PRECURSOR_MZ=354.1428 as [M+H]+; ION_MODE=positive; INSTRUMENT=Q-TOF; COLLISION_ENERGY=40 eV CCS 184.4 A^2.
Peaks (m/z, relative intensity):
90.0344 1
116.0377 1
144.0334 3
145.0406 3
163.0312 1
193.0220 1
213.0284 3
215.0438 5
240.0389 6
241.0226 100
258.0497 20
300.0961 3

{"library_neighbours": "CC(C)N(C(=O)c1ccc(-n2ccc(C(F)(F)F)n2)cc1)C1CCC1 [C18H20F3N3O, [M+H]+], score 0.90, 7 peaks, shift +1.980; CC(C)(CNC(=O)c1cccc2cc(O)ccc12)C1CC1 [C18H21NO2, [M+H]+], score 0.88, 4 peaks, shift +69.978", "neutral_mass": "353.1351", "candidate_formulas": "C17H18F3N3O2 (+1.2 ppm), C12H24F4NO4P (-6.8 ppm), C16H20FN3O5 (-9.0 ppm); 68 CHNOPSFCl formulas within 10 ppm", "formula": "C17H18F3N3O2", "fragments": "300.0961 C13H13F3N3O2+; 258.0497 C10H7F3N3O2+; 241.0226 C10H4F3N2O2+; 240.0389 C10H5F3N3O+; 215.0438 C9H6F3N2O+", "smiles": "C1CCC1N(C(=O)c1ccc(-c2noc(C(F)(F)F)n2)cc1)C(C)C"}
